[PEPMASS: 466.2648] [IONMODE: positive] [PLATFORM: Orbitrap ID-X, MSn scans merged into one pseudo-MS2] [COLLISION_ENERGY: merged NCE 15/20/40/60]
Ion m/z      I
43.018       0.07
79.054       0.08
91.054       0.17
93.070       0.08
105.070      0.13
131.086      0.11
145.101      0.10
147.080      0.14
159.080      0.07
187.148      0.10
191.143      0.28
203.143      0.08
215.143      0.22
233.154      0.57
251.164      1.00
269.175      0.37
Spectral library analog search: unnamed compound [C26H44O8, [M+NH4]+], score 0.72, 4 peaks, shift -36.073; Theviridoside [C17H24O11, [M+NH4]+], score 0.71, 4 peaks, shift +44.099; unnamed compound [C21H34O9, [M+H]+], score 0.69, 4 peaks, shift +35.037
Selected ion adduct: [M+NH4]+
Neutral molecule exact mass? 448.2308
Which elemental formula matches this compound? C21H36O10
Which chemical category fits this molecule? Lipids and lipid-like molecules > Prenol lipids > Terpene glycosides
Which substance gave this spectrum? Atractyloside A
Output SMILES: CC(C)(OC1OC(CO)C(O)C(O)C1O)C1CCC(O)(CO)C2CC(=O)C(C)(O)C2C1
The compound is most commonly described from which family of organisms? Asteraceae
